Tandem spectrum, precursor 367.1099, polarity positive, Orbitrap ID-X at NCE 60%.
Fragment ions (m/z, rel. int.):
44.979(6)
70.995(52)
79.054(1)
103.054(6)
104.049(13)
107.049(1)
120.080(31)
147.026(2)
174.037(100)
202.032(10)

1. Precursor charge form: [M+H]+
2. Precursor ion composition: C20H19N2O3S+
3. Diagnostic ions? 120.080 = phenylalanine immonium
4. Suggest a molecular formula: C20H18N2O3S
5. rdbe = 13
6. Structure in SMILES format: O=C(Cc1csc(-c2ccccc2)n1)NC(Cc1ccccc1)C(=O)O
